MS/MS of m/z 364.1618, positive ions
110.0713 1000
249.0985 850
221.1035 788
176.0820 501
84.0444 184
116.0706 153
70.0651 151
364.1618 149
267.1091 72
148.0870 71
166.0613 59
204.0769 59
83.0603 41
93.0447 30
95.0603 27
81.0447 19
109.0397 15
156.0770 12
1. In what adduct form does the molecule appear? [M+H]+
2. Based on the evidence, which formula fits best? C16H21N5O5
3. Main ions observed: 249.0985 C11H13N4O3+; 221.1035 C10H13N4O2+; 110.0713 C5H8N3+
4. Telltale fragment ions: 110.0713 = histidine immonium; 70.0651 = pyrrolinium (proline/pyrrolidine immonium)
5. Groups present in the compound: carboxylic acid; amide; lactam; pyrrolidine; imidazole
6. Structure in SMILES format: O=C1CCC(C(=O)NC(Cc2cnc[nH]2)C(=O)N2CCCC2C(=O)O)N1
7. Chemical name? Pglu-his-pro
8. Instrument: Orbitrap ID-X
9. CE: stepped or merged NCE 20/30/60
